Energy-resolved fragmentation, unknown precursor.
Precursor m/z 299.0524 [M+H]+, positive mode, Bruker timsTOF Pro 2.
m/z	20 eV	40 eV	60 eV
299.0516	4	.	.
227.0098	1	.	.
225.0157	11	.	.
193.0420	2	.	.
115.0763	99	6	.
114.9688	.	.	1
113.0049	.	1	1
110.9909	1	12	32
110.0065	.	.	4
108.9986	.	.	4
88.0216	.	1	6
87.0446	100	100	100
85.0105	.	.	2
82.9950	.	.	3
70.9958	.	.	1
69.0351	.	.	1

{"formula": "C12H14N2O3S2", "smiles": "CCOC(=O)CCCSc1nnc(-c2cccs2)o1", "name": "ethyl 4-{[5-(thiophen-2-yl)-1,3,4-oxadiazol-2-yl]sulfanyl}butanoate"}
